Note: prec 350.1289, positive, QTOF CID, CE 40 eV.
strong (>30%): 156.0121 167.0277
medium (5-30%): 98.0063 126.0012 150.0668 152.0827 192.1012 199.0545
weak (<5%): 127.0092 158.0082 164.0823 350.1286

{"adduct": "[M+H]+", "formula": "C15H19N5O3S", "smiles": "COCc1nc(C(=O)N2CCN(c3nccc(OC)n3)CC2)cs1"}
